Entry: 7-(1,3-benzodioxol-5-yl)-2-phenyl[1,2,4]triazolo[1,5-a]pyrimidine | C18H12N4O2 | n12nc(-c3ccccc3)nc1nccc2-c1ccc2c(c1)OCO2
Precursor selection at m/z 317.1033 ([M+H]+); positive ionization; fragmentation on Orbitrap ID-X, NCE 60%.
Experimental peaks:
tall (over 30%):
169.040, 141.045, 317.103 [C18H13N4O2+]
medium (5 to 30%):
199.050, 147.044, 159.055, 287.093 [C17H11N4O+], 187.050, 259.098 [C16H11N4+], 156.056, 143.060, 109.076, 258.090, 171.055
short (up to 5%):
116.049
